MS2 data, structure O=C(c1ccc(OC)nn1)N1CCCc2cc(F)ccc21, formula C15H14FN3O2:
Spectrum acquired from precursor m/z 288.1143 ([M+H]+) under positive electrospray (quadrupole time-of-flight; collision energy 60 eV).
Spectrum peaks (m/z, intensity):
strong (>30%): 81.046 82.030 83.025 94.017 109.041 135.048 150.072
medium (5-30%): 136.056
